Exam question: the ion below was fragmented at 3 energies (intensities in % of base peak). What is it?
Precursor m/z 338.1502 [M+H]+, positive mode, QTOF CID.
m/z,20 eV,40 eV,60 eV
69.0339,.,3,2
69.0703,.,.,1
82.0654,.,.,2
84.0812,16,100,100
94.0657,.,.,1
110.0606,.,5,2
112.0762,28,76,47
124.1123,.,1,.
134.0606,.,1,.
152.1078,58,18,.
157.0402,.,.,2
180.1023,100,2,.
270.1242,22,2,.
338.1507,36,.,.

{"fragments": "270.1242 C15H16N3O2+, 152.1078 C9H14NO+, 112.0762 C6H10NO+, 84.0812 C5H10N+", "formula": "C19H19N3O3", "smiles": "O=C(C1CC1)N1CCCC(c2nc(-c3cc4ccccc4o3)no2)C1", "name": "3-[3-(1-benzofuran-2-yl)-1,2,4-oxadiazol-5-yl]-1-cyclopropanecarbonylpiperidine"}
